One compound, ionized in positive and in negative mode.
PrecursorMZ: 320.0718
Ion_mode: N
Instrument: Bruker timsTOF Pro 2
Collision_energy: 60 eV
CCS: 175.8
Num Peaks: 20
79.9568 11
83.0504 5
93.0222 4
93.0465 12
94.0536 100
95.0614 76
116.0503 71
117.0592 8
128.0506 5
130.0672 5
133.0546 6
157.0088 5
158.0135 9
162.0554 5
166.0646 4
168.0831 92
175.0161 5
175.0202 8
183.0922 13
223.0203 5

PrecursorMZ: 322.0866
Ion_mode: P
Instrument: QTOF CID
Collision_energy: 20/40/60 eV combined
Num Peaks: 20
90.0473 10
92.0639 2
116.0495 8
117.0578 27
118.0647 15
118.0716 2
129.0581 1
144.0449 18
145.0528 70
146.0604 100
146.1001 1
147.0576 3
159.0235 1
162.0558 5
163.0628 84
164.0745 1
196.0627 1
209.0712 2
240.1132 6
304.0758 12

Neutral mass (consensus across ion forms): 321.0791 from 320.0718 as [M-H]-; 321.0793 from 322.0866 as [M+H]+
FORMULA: C14H15N3O4S
FRAGMENTS: from the [M+H]+ precursor, 163.0628 C9H9NO2+; 146.0604 C9H8NO+; 145.0528 C9H7NO+; 144.0449 C9H6NO+; 117.0578 C8H7N+
SMILES: Cc1c(S(=O)(=O)N2CCc3cccc(C(=O)O)c32)cnn1C
